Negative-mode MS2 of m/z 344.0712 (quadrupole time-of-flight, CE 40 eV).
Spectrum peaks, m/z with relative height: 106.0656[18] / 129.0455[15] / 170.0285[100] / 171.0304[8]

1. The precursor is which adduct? [M-H]-
2. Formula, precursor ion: C16H14N3O4S-
3. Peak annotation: 170.0285 C7H8NO2S-, 129.0455 C8H5N2-
4. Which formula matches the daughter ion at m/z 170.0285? C7H8NO2S-
5. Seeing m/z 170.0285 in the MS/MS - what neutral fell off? C9H6N2O2
6. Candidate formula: C16H15N3O4S
7. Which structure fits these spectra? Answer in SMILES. Cc1ccc(S(=O)(=O)NCc2nc3cc(C(=O)O)ccc3[nH]2)cc1
